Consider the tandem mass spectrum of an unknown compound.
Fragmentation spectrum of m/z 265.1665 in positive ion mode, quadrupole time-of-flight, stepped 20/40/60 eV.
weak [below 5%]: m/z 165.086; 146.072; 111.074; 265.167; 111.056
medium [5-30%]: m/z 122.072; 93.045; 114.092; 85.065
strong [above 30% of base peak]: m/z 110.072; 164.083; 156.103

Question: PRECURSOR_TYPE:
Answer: [M+H]+
Question: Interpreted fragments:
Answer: 164.083 C8H10N3O+, 156.103 C8H14NO2+, 146.072 C8H8N3+, 122.072 C6H8N3+, 114.092 C6H12NO+, 110.072 C5H8N3+, 93.045 C5H5N2+, 85.065 C5H9O+
Question: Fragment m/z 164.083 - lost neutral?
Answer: C5H11NO
Question: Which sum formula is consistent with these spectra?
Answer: C13H20N4O2
Question: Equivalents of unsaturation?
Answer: 6
Question: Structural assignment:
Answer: Cc1ccnc(NC(=O)CCNC(=O)CC(C)C)n1
